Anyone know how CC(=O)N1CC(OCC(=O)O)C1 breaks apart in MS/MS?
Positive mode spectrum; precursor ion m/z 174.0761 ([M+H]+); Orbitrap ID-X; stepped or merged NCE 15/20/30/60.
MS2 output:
# Medium, 5 to 30%
44.049 [C2H6N+]	60.044 [C2H6NO+]	72.044 [C3H6NO+]	74.060 [C3H8NO+]	104.070 [C4H10NO2+]	115.039 [C5H7O3+]
# Large, over 30%
43.018 [C2H3O+]	56.049 [C3H6N+]	57.033 [C3H5O+]	116.070 [C5H10NO2+]	132.065 [C5H10NO3+]	174.076 [C7H12NO4+]
